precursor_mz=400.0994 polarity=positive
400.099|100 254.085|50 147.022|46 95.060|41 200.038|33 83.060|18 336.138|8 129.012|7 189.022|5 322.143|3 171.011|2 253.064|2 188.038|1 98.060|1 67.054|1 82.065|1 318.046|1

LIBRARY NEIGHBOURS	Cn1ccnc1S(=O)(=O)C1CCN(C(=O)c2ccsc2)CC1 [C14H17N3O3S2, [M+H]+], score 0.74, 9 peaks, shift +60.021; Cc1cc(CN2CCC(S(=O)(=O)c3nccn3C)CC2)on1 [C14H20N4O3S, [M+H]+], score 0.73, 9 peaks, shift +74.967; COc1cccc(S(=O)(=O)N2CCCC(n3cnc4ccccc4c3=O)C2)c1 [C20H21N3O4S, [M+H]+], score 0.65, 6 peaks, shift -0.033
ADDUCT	[M+H]+
NEUTRAL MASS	399.0923
FORMULA	C16H21N3O5S2
PRECURSOR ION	C16H22N3O5S2+
FRAGMENTS	254.085 C12H16NO3S+, 200.038 C8H10NO3S+, 147.022 C4H7N2O2S+, 129.012 C4H5N2OS+, 83.060 C4H7N2+
SMILES	c1cn(C)c(S(=O)(=O)C2CCN(S(=O)(=O)c3ccccc3OC)CC2)n1
INSTRUMENT	Orbitrap ID-X
COLLISION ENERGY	20% (normalized)
